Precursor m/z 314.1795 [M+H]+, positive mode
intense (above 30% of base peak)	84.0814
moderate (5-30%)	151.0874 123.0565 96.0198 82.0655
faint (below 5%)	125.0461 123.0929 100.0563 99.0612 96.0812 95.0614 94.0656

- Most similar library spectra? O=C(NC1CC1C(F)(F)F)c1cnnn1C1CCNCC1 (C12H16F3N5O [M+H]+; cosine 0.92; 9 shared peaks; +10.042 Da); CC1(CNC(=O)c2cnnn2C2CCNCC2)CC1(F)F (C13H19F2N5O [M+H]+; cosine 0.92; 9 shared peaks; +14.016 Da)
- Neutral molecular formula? C14H21F2N5O
- Precursor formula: C14H22F2N5O+
- Write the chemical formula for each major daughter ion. 96.0198 C3H2N3O+, 94.0656 C6H8N+, 84.0814 C5H10N+, 82.0655 C5H8N+
- Structure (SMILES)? CC1(CCNC(=O)c2cnnn2C2CCNCC2)CC1(F)F
- MS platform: Bruker timsTOF Pro 2
- Which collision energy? 40 eV
- CCS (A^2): 174.2
